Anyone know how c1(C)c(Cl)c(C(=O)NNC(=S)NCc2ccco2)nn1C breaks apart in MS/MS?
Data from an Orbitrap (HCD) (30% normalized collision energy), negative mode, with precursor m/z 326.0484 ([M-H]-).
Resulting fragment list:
big peaks (above 30% of base peak) | 187.0382, 211.0256
mid-size peaks (5-30%) | 57.0088 [CHN2O-], 57.9751 [CNS-], 71.9781 [CN2S-], 228.9946 [C7H6ClN4OS-], 292.0596
small peaks (below 5%) | 326.0475 [C12H13ClN5O2S-]
